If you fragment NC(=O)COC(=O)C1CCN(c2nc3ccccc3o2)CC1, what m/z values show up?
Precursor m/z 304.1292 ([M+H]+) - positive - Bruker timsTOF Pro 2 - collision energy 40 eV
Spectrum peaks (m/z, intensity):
-----
(304.130 3) = C15H18N3O4+
(247.108 13) = C13H15N2O3+
(229.098 15) = C13H13N2O2+
(201.103 54) = C12H13N2O+
(200.094 4) = C12H12N2O+
(173.072 31) = C10H9N2O+
(147.056 100) = C8H7N2O+
(135.056 3) = C7H7N2O+
(134.048 3) = C7H6N2O+
-----
Collision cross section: 161.4
